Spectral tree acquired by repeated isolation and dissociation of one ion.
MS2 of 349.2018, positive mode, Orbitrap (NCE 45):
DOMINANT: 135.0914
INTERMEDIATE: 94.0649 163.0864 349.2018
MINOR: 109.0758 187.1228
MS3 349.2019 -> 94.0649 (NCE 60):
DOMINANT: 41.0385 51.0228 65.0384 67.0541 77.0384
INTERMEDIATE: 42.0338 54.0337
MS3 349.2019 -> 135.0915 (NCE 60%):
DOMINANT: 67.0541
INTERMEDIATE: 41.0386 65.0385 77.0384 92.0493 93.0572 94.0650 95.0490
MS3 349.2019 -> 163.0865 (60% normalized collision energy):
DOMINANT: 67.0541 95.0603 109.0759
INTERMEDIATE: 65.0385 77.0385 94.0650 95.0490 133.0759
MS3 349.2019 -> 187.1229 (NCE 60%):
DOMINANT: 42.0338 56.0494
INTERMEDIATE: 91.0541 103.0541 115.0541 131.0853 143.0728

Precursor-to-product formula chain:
C21H25N4O+ -(C15H17N3O)-> C6H8N+
C21H25N4O+ -(C13H14N2O)-> C8H11N2+
C21H25N4O+ -(C12H14N2)-> C9H11N2O+
C21H25N4O+ -(C9H10N2O)-> C12H15N2+
Which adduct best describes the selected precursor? [M+H]+. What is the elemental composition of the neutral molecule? C21H24N4O. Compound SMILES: Cc1nc2c([nH]1)CC(C(=O)N1CCC(C#N)(c3ccccc3)CC1)CC2.
